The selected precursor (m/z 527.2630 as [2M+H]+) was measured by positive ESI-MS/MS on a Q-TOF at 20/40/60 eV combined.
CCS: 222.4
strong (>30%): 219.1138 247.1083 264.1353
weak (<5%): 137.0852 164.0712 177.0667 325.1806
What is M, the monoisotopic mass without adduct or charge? 263.1270
From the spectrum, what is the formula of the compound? C13H17N3O3
Calculate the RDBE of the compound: 7
Inferred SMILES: CC(C)c1cc(C(=O)NC2(C(N)=O)CC2)cc(O)n1
